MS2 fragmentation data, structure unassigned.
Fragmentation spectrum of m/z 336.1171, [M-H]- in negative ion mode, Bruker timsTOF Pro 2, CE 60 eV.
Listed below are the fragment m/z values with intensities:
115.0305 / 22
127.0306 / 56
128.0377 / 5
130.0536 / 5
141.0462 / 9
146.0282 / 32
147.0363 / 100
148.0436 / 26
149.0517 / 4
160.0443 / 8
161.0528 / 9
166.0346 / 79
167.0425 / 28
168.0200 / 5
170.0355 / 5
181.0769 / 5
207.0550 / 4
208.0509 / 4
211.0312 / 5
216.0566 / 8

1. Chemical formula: C16H17F2N3O3
2. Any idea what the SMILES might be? O=C(c1cccc2[nH]c(C(F)F)nc12)N1CCOC2(CCOC2)C1
3. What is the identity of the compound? 9-[2-(difluoromethyl)-1H-1,3-benzodiazole-4-carbonyl]-2,6-dioxa-9-azaspiro[4.5]decane
